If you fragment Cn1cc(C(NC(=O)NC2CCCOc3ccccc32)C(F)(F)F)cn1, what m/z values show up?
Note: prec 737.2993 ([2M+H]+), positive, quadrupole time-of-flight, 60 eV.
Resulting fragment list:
223.0796; 6 (C7H10F3N4O+) / 147.0809; 100 (C10H11O+) / 119.0864; 2 / 113.0605; 2 / 91.0568; 2 / 91.0536; 10 (C7H7+) / 83.0583; 2
Ion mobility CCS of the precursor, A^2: 248.9
